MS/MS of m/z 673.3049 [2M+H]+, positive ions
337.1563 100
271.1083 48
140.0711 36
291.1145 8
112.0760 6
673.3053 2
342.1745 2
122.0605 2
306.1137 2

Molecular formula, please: C17H21FN2O4. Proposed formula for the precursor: C34H43F2N4O8+. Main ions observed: 337.1563 C17H22FN2O4+, 291.1145 C15H16FN2O3+, 271.1083 C15H15N2O3+, 140.0711 C7H10NO2+, 112.0760 C6H10NO+. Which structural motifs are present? ester; amide; lactam; benzene ring; aryl fluoride. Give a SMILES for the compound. CCOC(=O)c1cc(NC(=O)C2CCN(C)C(=O)C2)c(F)cc1C. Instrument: Bruker timsTOF Pro 2. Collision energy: stepped 20/40/60 eV. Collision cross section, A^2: 242.8.
